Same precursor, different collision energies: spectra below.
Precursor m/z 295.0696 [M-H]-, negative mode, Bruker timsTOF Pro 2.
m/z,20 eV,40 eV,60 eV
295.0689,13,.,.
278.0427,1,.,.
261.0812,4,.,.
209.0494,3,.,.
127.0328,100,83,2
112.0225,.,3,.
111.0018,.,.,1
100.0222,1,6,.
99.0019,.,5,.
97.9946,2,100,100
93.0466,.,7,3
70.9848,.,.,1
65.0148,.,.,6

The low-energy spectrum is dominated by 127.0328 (C5H7N2S-), the high-energy spectrum by 97.9946 (C3H2N2S-).
- Interpreted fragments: 127.0328 C5H7N2S-, 97.9946 C3H2N2S-
- Which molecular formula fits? C12H16N4OS2
- Identify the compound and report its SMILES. CCc1cnc(NC(=O)NCc2nc(C)c(C)s2)s1
- Which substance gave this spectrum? 1-[(4,5-dimethyl-1,3-thiazol-2-yl)methyl]-3-(5-ethyl-1,3-thiazol-2-yl)urea
